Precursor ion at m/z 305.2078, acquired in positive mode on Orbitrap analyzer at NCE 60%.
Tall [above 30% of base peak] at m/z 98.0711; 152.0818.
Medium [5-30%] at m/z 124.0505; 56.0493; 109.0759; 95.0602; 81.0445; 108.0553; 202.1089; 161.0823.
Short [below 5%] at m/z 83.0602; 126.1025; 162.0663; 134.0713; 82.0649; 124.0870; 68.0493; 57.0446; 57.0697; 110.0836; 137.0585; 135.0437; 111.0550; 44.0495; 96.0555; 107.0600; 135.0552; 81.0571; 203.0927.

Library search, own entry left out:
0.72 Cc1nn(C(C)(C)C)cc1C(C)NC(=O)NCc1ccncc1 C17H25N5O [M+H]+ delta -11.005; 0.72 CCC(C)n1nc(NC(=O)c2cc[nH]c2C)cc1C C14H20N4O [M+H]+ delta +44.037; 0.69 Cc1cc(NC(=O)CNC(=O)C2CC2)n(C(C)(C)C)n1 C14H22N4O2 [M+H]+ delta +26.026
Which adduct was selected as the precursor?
[M+H]+
Possible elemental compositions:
C15H32N2S2 (-0.6 ppm), C20H26F2 (+0.9 ppm), C15H24N6O (-2.1 ppm), C14H28N2O5 (+2.3 ppm), C17H27F3O (-2.9 ppm); 7 CHNOPSFCl formulas within 5 ppm
Which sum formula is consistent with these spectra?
C15H24N6O
Fragment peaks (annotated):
152.0818 C7H10N3O+; 124.0505 C5H6N3O+; 98.0711 C4H8N3+
Please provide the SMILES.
n1(C)nc(C)c(NC(=O)Nc2cc(C)n(C(C)CC)n2)c1C
